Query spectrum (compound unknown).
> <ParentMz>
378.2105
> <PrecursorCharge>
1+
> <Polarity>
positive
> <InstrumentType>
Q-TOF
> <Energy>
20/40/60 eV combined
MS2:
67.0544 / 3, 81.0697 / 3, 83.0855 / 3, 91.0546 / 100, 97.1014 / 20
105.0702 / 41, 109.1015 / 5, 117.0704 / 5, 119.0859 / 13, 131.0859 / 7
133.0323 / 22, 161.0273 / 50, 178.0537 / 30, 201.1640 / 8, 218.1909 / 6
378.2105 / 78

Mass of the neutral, [M+H]+ basis: 378.2105 - 1.0073 = 377.2032 Da
42 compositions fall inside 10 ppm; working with C21H31NO3S (+2.0 ppm; RDBE 7).
The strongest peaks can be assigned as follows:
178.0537 C6H12NO3S+, loss of C15H20
161.0273 C6H9O3S+, loss of C15H23N
133.0323 C5H9O2S+, loss of C16H23NO
105.0702 C8H9+, loss of C13H23NO3S
91.0546 C7H7+, loss of C14H25NO3S; benzyl/tropylium
Fragment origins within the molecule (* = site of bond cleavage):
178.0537 *NC(=O)CC1CCS(=O)(=O)C1
161.0273 *C(=O)CC1CCS(=O)(=O)C1
133.0323 *CC1CCS(=O)(=O)C1
105.0702 *C(*)Cc1ccccc1
The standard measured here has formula C21H31NO3S and structure O=S1(=O)CCC(CC(=O)NC(Cc2ccccc2)CC2CCCCC2)C1.
